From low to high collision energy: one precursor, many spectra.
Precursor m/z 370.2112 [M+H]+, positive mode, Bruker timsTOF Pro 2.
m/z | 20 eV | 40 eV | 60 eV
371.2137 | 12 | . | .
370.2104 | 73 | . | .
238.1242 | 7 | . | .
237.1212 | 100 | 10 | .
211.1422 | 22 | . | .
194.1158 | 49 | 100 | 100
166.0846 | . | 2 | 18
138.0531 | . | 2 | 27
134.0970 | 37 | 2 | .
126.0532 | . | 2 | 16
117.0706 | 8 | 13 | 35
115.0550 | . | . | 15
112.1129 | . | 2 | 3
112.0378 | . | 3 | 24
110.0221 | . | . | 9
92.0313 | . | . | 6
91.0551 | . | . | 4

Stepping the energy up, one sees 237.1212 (C10H16F3N2O+) lose its lead to 194.1158 (C9H15F3N+).
State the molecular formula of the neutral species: C19H26F3N3O. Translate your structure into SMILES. O=C(NCCC1CCN(CC(F)(F)F)CC1)NC1Cc2ccccc2C1.
